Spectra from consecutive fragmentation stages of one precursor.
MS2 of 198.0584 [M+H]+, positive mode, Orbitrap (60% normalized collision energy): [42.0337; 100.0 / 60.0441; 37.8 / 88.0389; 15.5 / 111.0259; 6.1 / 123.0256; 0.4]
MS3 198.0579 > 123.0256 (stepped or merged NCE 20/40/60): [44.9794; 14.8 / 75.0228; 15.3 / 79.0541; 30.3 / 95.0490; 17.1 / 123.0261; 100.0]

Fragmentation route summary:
C9H12NO2S+ -(C2H5NO2)-> C7H7S+
Formula:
C9H11NO2S
Give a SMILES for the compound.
O=C(O)CN1CCc2sccc2C1
